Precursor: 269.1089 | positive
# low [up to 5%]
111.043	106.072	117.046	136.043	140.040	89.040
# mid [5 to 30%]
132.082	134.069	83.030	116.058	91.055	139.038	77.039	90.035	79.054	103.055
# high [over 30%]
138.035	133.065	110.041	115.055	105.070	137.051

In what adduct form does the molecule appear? [M+H]+
Neutral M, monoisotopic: 268.1012
Molecular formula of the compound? C16H13FN2O
Precursor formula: C16H14FN2O+
Annotate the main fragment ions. 137.051 C7H6FN2+, 133.065 C9H9O+, 115.055 C9H7+, 110.041 C6H5FN+, 105.070 C8H9+
Proposed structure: N#Cc1cc(F)ccc1NC1c2ccccc2CC1O
Which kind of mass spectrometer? Bruker timsTOF Pro 2
Energy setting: 40 eV
CCS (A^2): 158.0
